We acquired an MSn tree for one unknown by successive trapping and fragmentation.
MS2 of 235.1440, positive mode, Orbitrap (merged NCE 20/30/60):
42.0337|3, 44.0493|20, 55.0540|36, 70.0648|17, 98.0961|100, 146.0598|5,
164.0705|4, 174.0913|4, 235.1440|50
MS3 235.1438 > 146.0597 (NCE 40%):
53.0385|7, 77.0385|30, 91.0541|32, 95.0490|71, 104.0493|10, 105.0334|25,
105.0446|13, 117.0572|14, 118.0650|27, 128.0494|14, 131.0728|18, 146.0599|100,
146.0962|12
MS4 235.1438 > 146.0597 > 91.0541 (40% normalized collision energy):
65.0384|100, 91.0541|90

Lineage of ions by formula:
C13H19N2O2+ -(C4H11NO)-> C9H8NO+ -(C2HNO)-> C7H7+
Question: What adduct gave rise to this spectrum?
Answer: [M+H]+
Question: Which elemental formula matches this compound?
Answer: C13H18N2O2
Question: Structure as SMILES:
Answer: CN1CCC(Nc2ccccc2C(=O)O)CC1
